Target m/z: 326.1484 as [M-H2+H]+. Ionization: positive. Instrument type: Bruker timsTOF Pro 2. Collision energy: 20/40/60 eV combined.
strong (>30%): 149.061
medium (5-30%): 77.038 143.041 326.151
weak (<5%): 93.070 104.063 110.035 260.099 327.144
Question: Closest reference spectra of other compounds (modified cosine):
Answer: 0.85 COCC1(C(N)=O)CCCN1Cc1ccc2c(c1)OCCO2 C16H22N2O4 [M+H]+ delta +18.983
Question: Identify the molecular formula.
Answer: C18H21N3O3
Question: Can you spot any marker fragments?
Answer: 77.038 = phenyl
Question: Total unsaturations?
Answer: 10
Question: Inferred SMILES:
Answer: c1cc(CN2CCc3ncnc(OCC)c3C2)c2c(c1)OCCO2
